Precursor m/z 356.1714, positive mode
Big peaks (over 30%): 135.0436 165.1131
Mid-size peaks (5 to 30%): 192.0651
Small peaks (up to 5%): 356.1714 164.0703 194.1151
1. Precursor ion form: [M+H]+
2. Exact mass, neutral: 355.1644
3. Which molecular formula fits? C18H21N5O3
4. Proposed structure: COc1ccccc1C(=O)NCC(=O)N1CCn2c(nnc2C2CC2)C1
5. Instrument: Orbitrap ID-X
6. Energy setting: NCE 30%
